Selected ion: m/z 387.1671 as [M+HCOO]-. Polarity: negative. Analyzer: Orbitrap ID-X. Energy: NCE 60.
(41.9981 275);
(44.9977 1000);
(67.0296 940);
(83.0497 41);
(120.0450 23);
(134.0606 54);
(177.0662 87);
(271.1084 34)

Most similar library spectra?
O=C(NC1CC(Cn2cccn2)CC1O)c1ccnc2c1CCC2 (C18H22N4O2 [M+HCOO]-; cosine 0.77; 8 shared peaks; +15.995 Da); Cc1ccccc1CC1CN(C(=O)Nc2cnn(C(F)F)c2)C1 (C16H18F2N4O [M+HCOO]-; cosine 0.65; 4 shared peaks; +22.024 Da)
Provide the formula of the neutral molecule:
C18H22N4O3
What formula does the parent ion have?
C19H23N4O5-
Key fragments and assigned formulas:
177.0662 C9H9N2O2-; 134.0606 C8H8NO-; 83.0497 C5H7O-; 67.0296 C3H3N2-; 41.9981 CNO-
Elucidated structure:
O=C(NC1CC(Cn2cccn2)CC1O)c1cnc2c(c1)CCCO2
